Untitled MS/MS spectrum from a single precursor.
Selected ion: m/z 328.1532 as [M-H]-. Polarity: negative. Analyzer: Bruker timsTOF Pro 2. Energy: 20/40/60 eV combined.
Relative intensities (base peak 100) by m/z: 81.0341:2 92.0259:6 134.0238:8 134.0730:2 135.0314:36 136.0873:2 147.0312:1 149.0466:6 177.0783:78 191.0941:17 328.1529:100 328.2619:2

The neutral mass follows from [M-H]- as 328.1532 + 1.0073 = 329.1605 Da.
Accurate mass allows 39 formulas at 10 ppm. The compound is C15H19N7O2 (+1.4 ppm, 10 rings plus double bonds).
Given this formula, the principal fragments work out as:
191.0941 C9H11N4O-, loss of C6H7N3O
177.0783 C8H9N4O-, loss of C7H9N3O
149.0466 C6H5N4O-, loss of C9H13N3O
135.0314 C5H3N4O-, loss of C10H15N3O
92.0259 C4H2N3-, loss of C11H16N4O2
Substructure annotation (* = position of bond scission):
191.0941 *Cn1cnc2c(cnn2C(C)C)c1=O
177.0783 *n1cnc2c(cnn2C(C)C)c1=O
149.0466 *Cn1cnc2c(cnn2*)c1=O
135.0314 *n1cnc2c(cnn2*)c1=O
So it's Cc1cc(NC(=O)Cn2cnc3c(cnn3C(C)C)c2=O)n(C)n1, which fits C15H19N7O2.
